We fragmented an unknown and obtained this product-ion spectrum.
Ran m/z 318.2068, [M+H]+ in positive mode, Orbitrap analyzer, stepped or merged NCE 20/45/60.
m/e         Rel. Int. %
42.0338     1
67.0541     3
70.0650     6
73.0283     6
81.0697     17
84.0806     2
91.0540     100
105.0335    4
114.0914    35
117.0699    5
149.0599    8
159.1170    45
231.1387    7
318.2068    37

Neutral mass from [M+H]+: 318.2068 - 1.0073 = 317.1995 Da.
Against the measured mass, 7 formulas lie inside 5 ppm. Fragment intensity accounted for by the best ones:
C12H27N7OS -0.8 ppm, 72%
C19H27NO3 +1.4 ppm, 100%
C17H29F2NS +2.0 ppm, 55%
C13H28N5O2P +4.6 ppm, 74%
The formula C19H27NO3 best accounts for the observed fragments, at +1.4 ppm and RDBE 7.
Sub-formulas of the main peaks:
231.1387 C15H19O2+, loss of morpholine (C4H9NO)
159.1170 C12H15+, loss of C7H13NO3
149.0599 C9H9O2+, loss of C10H19NO
117.0699 C9H9+, loss of C10H19NO3
114.0914 C6H12NO+, loss of C13H16O2
91.0540 C7H7+, loss of C12H21NO3
81.0697 C6H9+, loss of C13H19NO3
73.0283 C3H5O2+, loss of C16H23NO
70.0650 C4H8N+, loss of C15H20O3
Product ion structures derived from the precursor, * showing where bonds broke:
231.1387 *CCOC(=O)C1(c2ccccc2)CCCCC1
159.1170 *C1(c2ccccc2)CCCCC1
114.0914 *CCN1CCOCC1
81.0697 *C1(*)CCCCC1
So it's c1cccc(C2(C(=O)OCCN3CCOCC3)CCCCC2)c1, which fits C19H27NO3.
Class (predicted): Organoheterocyclic compounds > Oxazinanes > Morpholines
